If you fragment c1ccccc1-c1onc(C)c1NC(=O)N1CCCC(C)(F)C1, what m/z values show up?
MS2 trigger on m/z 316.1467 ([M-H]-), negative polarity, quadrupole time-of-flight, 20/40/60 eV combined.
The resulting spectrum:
strong (>30%): 131.038 296.140 [C17H18N3O2-]
medium (5-30%): 172.064 [C10H8N2O-] 200.057 [C11H8N2O2-] 252.150 [C16H18N3-] 255.113 [C15H15N2O2-] 316.146 [C17H19FN3O2-]
weak (<5%): 171.057 184.088 [C11H10N3-] 275.121 [C15H16FN2O2-]
